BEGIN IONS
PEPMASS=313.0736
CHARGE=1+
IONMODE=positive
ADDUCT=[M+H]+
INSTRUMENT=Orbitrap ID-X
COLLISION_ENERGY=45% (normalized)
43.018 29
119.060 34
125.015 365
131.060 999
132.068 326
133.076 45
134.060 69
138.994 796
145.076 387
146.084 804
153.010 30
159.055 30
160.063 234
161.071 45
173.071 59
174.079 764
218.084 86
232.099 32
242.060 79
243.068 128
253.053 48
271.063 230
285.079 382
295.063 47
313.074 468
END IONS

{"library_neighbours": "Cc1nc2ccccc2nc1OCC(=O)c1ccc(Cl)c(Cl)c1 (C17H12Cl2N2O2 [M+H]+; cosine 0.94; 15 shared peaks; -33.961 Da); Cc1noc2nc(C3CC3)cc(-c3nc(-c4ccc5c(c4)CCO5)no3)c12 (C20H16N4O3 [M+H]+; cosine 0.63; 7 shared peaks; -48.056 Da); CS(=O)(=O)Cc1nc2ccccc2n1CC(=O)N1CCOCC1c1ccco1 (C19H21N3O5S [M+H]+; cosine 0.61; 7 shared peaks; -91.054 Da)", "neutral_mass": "312.0666", "formula": "C17H13ClN2O2", "fragments": "174.079 C10H10N2O+, 146.084 C9H10N2+, 145.076 C9H9N2+, 138.994 C7H4ClO+, 131.060 C8H7N2+", "smiles": "Cc1nc2ccccc2n(CC(=O)c2ccc(Cl)cc2)c1=O"}
